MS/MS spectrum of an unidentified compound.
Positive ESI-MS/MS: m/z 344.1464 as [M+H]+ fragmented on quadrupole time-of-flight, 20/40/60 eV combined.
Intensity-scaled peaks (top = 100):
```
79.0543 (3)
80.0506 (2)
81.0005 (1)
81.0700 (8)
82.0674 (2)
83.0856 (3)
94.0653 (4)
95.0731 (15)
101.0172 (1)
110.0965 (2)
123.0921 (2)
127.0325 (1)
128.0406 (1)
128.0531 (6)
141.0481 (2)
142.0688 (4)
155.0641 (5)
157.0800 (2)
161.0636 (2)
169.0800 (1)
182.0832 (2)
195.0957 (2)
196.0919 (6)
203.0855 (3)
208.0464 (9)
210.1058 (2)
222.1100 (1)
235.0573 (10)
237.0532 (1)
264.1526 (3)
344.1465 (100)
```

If [M+H]+ is correct, the neutral compound is 344.1464 - 1.0073 = 343.1391 Da.
Considering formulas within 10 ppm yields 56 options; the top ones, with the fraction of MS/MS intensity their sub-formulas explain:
C13H19F2N7S +0.2 ppm, 87%
C15H25N3O2S2 +0.9 ppm, 95%
C10H20F3N7OS -3.2 ppm, 94%
C12H23F2N3O4S +4.1 ppm, 95%
Candidate C15H25N3O2S2 preferred (+0.9 ppm, RDBE 5); candidates such as C12H23F2N3O4S achieve the same coverage only with more heteroatom kinds.
Which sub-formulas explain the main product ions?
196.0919 C9H14N3S+, loss of C6H12O2S
155.0641 C7H11N2S+, loss of C8H15NO2S
142.0688 C7H12NS+, loss of C8H14N2O2S
128.0531 C6H10NS+, loss of C9H16N2O2S
95.0731 C6H9N+, loss of C9H17N2O2S2
94.0653 C6H8N+, loss of C9H18N2O2S2
81.0700 C6H9+, loss of C9H17N3O2S2
Cleavage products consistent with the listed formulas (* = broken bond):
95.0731 *CC1CCN(*)CC1
94.0653 *CC1CCN(*)CC1
81.0700 *C1CCCCC1
Conclusion: 1-(3-cyclohexyl-1,2,4-thiadiazol-5-yl)-4-(methanesulfonylmethyl)piperidine, C15H25N3O2S2, n1sc(N2CCC(CS(C)(=O)=O)CC2)nc1C1CCCCC1.
